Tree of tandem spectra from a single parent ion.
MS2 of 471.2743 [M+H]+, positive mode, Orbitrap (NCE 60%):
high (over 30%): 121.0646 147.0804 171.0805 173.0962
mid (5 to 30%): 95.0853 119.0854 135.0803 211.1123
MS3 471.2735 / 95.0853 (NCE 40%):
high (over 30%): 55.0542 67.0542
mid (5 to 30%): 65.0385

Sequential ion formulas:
C28H39O6+, minus C21H28O6 gives C7H11+
1. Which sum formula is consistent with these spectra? C28H38O6
2. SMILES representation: CC12C=CC(=O)C=C1CCC1C2C(O)CC2(C)C1CC1OC(C3CCCCC3)OC12C(=O)CO
3. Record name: Desisobutyrylciclesonide
